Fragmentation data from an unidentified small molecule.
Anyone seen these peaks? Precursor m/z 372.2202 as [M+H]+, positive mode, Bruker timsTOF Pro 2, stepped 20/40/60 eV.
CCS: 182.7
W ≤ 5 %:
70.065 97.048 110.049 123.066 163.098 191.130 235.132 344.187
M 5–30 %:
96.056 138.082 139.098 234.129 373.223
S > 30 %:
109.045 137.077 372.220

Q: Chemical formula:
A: C20H26FN5O
Q: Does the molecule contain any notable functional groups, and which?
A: amide; tertiary amine; aniline nitrogen; benzene ring; pyrrolidine; pyrimidine; aryl fluoride
Q: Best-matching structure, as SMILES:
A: CN(Cc1nccc(N)n1)C1CCN(C(=O)C(C)(C)c2cccc(F)c2)C1
